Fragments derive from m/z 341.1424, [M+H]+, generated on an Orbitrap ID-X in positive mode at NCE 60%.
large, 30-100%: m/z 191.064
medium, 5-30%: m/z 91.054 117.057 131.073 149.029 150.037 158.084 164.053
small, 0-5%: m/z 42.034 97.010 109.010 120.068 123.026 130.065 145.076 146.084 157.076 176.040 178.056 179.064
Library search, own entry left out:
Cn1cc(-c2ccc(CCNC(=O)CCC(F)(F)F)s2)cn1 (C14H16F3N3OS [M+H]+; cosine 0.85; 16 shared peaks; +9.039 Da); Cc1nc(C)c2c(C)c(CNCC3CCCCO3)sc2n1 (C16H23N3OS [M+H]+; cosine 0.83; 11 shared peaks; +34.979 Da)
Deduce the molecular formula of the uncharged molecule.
C18H20N4OS
Report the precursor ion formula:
C18H21N4OS+
What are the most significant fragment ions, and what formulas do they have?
191.064 C10H11N2S+; 158.084 C10H10N2+; 91.054 C7H7+
Anything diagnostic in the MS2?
91.054 = benzyl/tropylium
Proposed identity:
1-benzyl-3-{2-[5-(1-methyl-1H-pyrazol-4-yl)thiophen-2-yl]ethyl}urea
SMILES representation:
Cn1cc(-c2ccc(CCNC(=O)NCc3ccccc3)s2)cn1
